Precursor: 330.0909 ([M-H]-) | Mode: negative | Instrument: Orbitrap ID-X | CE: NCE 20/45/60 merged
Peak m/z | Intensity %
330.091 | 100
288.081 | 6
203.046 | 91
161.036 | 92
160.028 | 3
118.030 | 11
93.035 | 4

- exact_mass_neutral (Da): 331.0991
- Formula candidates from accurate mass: C11H18ClN7OS (-0.1 ppm), C16H17N3O3S (-2.7 ppm), C10H16F3N3O6 (-2.8 ppm), C24H13NO (-4.6 ppm), C9H17N9OS2 (-4.7 ppm); 34 CHNOPSFCl formulas within 5 ppm
- Deduce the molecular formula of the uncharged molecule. C16H17N3O3S
- Does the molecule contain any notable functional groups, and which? ester, amide, benzene ring
- Structure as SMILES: CC(=O)Oc1cccc(C(=O)Nc2nnc(C3CCCC3)s2)c1
